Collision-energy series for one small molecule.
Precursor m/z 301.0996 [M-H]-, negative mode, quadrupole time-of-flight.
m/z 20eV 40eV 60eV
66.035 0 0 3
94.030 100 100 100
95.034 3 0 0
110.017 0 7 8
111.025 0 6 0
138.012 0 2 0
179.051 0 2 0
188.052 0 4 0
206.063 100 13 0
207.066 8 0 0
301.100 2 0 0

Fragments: 206.063 C11H9FNO2-; 94.030 C5H4NO-
Formula: C16H15FN2O3
Smiles: Fc1ccc(C(=O)N2CCC(Oc3cccnc3)C2)c(O)c1
